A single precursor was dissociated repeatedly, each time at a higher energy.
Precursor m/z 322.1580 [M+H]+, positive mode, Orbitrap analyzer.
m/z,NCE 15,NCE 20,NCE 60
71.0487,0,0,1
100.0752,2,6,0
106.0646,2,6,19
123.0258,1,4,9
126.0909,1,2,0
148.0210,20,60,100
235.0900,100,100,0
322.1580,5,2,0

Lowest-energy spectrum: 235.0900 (C12H15N2OS+) on top. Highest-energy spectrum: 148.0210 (C8H6NS+) on top.
- What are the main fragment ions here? 235.0900 C12H15N2OS+; 148.0210 C8H6NS+; 106.0646 C7H8N+
- Which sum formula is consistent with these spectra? C16H23N3O2S
- What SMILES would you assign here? N(C(=O)CCC)C(=S)Nc1ccc(CN2CCOCC2)cc1
